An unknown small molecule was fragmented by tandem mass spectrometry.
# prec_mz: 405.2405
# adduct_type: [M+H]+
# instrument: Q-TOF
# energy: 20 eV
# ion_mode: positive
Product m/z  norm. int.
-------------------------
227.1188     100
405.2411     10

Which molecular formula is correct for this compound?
C23H28N6O
Predicted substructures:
amide; benzene ring; piperidine; pyrazole; pyrimidine
What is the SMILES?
CC(C)c1c(C(=O)NC2CCN(c3ncccn3)CC2)cnn1Cc1ccccc1
